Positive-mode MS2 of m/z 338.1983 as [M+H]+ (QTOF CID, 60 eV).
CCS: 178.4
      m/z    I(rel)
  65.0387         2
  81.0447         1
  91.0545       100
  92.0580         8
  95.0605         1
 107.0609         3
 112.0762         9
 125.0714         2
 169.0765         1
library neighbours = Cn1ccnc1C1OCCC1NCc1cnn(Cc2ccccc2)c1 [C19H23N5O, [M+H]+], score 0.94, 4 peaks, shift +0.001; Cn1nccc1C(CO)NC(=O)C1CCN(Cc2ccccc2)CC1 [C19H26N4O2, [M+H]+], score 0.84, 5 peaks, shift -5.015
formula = C19H23N5O
precursor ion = C19H24N5O+
fragments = 112.0762 C6H10NO+, 91.0545 C7H7+
groups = tertiary amine, benzene ring, morpholine, imidazole, pyrazole
smiles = c1ccc(Cn2ccnc2CN2CCOC(Cn3cccn3)C2)cc1
